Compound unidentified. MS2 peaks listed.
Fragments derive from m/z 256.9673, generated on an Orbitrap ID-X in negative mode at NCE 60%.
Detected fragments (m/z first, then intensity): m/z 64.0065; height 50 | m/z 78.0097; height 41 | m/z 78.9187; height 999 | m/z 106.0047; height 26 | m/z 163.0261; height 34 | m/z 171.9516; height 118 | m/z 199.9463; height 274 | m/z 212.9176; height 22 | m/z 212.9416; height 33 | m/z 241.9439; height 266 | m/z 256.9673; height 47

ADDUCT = [M-H]-
NEUTRAL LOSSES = CH3 (a methyl radical) to 241.9439
FORMULA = C7H7BrN4O2
CLASS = Organoheterocyclic compounds > Imidazopyrimidines > Purines and purine derivatives
NAME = 8-Bromotheophylline
SMILES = Cn1c(=O)c2[nH]c(Br)nc2n(C)c1=O
